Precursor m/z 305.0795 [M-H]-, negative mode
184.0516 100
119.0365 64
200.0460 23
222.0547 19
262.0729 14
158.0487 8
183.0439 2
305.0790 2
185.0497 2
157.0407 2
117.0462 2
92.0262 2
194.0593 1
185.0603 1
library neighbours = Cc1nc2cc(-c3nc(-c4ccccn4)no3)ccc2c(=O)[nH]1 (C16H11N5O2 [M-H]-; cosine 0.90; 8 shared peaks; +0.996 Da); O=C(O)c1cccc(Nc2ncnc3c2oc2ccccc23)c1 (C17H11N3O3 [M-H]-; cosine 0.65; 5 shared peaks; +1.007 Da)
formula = C15H10N6O2
precursor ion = C15H9N6O2-
fragments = 119.0365 C5H3N4-
rdbe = 14
smiles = Cc1nc2cc(-c3nc(-c4cnccn4)no3)ccc2c(=O)[nH]1
instrument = Bruker timsTOF Pro 2
collision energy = 40 eV
ccs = 173.3
